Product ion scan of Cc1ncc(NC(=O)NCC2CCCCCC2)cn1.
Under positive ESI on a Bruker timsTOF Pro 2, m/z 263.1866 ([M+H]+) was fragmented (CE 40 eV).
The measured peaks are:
Low abundance (below 5%) at m/z 108.0561 [C5H6N3+], 81.0444 [C4H5N2+].
Less abundant (5-30%) at m/z 83.0603 [C4H7N2+], 109.0402.
Abundant (above 30% of base peak) at m/z 136.0510 [C6H6N3O+], 110.0717 [C5H8N3+].
Collision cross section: 174.2
